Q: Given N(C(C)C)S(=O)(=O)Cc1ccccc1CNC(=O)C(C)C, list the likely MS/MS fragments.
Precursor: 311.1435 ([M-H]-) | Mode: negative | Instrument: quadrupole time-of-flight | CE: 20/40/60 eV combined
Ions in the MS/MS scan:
(63.9618 4) (64.9697 7) (105.9963 9) (116.0512 2) (121.0205 4) (122.0284 100) (188.1076 42) (311.1430 76)
